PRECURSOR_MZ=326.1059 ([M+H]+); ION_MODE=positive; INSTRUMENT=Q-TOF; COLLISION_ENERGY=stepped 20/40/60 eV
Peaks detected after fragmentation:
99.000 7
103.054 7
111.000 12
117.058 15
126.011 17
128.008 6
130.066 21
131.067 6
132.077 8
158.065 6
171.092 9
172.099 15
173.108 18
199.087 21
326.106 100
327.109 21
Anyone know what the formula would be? C18H16ClN3O. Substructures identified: amide; benzene ring; pyrazole; aryl chloride. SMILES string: Cc1cc(C)n(-c2ccc(C(=O)Nc3cccc(Cl)c3)cc2)n1.
